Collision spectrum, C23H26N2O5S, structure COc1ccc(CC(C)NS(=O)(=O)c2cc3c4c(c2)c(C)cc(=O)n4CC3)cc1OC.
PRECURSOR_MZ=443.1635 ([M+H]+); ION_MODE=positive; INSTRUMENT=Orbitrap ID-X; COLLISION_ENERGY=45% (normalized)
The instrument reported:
         m/z    rel. int.          ion
======================================
    179.1069         1000    C11H15O2+
    151.0755          903     C9H11O2+
    184.0759          744    C12H10NO+
    265.0644          684 C12H13N2O3S+
    200.0709          553
    248.0377          234  C12H10NO3S+
    164.0835          173    C10H12O2+
    152.0833          162     C9H12O2+
    138.0677          134     C8H10O2+
    185.0838          126
    136.0521          119      C8H8O2+
    147.0806           97     C10H11O+
     91.0543           63        C7H7+
    194.1179           59   C11H16NO2+
     44.0495           58       C2H6N+
    188.0710           58
